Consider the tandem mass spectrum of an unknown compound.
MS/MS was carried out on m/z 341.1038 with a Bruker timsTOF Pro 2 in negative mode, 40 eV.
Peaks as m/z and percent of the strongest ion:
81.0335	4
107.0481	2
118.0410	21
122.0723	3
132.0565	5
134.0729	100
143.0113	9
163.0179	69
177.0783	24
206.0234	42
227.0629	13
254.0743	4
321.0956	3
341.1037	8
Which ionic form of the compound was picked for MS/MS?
[M-H]-
Deduce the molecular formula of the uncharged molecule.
C15H14F4N4O
Resolved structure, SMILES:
O=C(c1ccc(F)c(C(F)(F)F)c1)N1CCCCC1c1nc[nH]n1
